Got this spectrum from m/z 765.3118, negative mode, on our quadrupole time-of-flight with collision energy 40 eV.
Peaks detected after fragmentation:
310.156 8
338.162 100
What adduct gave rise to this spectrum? [2M-H]-. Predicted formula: C19H21N5O4. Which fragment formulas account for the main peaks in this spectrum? 338.162 C18H20N5O2-. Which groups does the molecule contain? carboxylic acid, amide, lactam, benzene ring, piperidine. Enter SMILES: O=C(O)c1cn(C2CCCN(C(=O)c3ccc(N4CCCC4=O)cc3)C2)nn1.
